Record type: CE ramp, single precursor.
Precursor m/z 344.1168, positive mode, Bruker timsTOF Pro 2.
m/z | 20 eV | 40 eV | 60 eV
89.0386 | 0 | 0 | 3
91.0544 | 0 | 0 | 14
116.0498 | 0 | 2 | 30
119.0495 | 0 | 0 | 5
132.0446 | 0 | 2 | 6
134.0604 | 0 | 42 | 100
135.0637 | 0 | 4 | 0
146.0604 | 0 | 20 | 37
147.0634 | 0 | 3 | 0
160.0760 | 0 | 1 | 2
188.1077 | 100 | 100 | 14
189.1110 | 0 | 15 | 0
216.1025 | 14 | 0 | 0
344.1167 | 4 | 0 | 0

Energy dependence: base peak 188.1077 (C12H14NO+) at low CE -> 134.0604 (C8H8NO+) at high CE.
Question: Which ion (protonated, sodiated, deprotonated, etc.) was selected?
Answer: [M+H]+
Question: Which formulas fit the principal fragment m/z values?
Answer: 216.1025 C13H14NO2+, 188.1077 C12H14NO+, 146.0604 C9H8NO+, 134.0604 C8H8NO+, 116.0498 C8H6N+, 91.0544 C7H7+
Question: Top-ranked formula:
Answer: C18H18ClN3O2
Question: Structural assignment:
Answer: C(C(=O)Nc1cncc(Cl)c1)(C(C)C)N1Cc2ccccc2C1=O
